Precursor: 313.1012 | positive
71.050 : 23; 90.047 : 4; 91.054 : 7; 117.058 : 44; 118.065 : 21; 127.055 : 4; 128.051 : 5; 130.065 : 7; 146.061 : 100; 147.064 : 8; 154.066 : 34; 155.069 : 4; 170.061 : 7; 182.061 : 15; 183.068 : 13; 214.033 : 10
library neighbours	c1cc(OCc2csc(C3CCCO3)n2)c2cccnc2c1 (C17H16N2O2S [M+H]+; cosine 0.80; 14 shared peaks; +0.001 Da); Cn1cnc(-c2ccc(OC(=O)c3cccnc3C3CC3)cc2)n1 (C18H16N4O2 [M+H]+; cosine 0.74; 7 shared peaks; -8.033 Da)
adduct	[M+H]+
neutral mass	312.0932
formula	C17H16N2O2S
smiles	c1cnc2ccc(OCc3csc(C4CCCO4)n3)cc2c1
name	6-{[2-(oxolan-2-yl)-1,3-thiazol-4-yl]methoxy}quinoline
instrument	Bruker timsTOF Pro 2
collision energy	60 eV
ccs	175.2
